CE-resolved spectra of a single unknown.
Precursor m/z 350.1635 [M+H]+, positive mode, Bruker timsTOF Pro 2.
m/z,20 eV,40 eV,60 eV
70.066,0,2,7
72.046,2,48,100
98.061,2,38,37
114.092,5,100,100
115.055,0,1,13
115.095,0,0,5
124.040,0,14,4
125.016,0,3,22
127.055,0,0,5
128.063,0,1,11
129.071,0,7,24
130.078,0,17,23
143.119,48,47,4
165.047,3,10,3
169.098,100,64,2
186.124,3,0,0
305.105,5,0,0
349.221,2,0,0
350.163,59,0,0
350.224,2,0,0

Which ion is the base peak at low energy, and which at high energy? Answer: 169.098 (C8H13N2O2+) and 72.046 (C3H6NO+), respectively.
formula: C18H24ClN3O2
name: N3,N3-dimethyl-N1-[(1r,3r)-3-(2-chlorophenyl)cyclobutyl]pyrrolidine-1,3-dicarboxamide
smiles: C1(c2ccccc2Cl)CC(NC(=O)N2CCC(C(=O)N(C)C)C2)C1
